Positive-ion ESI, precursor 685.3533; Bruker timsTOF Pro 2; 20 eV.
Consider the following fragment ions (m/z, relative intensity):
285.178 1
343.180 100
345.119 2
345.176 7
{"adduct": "[2M+H]+", "formula": "C15H26N4O3S"}
